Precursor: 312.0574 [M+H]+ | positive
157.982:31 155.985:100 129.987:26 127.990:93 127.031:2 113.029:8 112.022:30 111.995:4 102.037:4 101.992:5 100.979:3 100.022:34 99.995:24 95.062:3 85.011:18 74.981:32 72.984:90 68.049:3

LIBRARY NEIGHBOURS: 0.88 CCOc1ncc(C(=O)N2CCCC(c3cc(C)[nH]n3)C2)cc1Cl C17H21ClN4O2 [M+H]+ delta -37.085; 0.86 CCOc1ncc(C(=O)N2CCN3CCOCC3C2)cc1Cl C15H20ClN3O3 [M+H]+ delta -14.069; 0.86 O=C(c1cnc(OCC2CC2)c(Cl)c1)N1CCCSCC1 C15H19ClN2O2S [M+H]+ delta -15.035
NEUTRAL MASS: 311.0495
CANDIDATE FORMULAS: C13H14ClN3O2S (+1.9 ppm), C11H5N9O3 (-4.5 ppm), C15H15Cl2NO2 (+6.9 ppm); 71 CHNOPSFCl formulas within 10 ppm
FORMULA: C13H14ClN3O2S
SMILES: CCOc1ncc(C(=O)NCc2scnc2C)cc1Cl
NAME: 5-chloro-6-ethoxy-N-[(4-methyl-1,3-thiazol-5-yl)methyl]pyridine-3-carboxamide
INSTRUMENT: Bruker timsTOF Pro 2
COLLISION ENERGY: 60 eV
CCS: 180.2
